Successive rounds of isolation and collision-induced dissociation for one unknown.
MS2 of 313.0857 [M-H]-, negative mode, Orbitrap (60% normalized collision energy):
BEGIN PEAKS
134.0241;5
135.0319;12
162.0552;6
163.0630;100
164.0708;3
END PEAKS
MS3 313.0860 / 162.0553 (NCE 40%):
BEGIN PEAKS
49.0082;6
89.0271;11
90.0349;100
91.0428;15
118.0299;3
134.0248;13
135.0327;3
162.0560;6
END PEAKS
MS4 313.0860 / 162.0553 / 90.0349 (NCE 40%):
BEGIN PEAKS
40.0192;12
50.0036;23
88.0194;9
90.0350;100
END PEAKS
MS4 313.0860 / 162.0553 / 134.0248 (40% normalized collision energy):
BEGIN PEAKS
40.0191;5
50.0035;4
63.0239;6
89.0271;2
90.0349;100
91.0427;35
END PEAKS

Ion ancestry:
C13H17N2O5S-, minus C4H9NO3S gives C9H8NO2-, minus C3H4O2 gives C6H4N-
C13H17N2O5S-, minus C4H9NO3S gives C9H8NO2-, minus C2H4 gives C7H4NO2-
FORMULA	C13H18N2O5S
SMILES	CCOC(=O)c1ccc(NS(=O)(=O)N2CCOCC2)cc1
